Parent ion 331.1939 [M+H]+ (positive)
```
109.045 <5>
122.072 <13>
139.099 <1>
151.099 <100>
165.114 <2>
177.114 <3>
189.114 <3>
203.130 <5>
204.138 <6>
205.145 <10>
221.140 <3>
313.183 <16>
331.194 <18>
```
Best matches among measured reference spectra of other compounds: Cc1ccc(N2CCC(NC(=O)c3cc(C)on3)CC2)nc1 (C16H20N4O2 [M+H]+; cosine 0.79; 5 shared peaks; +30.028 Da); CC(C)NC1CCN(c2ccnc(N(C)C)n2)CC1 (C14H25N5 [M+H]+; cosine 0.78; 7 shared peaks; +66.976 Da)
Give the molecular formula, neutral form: C18H23FN4O
Annotated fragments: 313.183 C18H22FN4+; 205.145 C11H17N4+; 109.045 C7H6F+
Are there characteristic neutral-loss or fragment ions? 109.045 = fluorobenzyl
Unsaturation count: 9
2D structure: CN(C)c1nccc(N2CCC(O)(Cc3cccc(F)c3)CC2)n1
MS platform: Bruker timsTOF Pro 2
Collision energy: 40 eV
CCS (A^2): 182.5
